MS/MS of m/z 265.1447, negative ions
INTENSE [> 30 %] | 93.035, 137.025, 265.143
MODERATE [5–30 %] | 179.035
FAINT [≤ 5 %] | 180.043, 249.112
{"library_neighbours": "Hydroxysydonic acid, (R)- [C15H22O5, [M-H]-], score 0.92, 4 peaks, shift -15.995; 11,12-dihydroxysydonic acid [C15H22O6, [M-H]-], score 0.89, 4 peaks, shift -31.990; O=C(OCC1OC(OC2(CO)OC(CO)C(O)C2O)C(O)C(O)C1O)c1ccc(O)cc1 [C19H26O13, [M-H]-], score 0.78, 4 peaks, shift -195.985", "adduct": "[M-H]-", "candidate_formulas": "C15H22O4 (+0.6 ppm), C12H23FO5 (-3.7 ppm), C10H23ClN4O2 (+3.8 ppm), C16H18N4 (-4.4 ppm); 7 CHNOPSFCl formulas within 5 ppm", "formula": "C15H22O4", "fragments": "249.112 C14H17O4-; 179.035 C9H7O4-; 137.025 C7H5O3-; 93.035 C6H5O-", "rdbe": "5", "class": "Sesquiterpenoids", "np_class": "Terpenoids; Sesquiterpenoids; Bisabolane sesquiterpenoids", "smiles": "CC(C)CCCC(C)(O)c1ccc(C(=O)O)cc1O", "name": "S-Sydonic acid", "main_family": "Trichocomaceae", "instrument": "Orbitrap ID-X", "collision_energy": "30% (normalized)"}
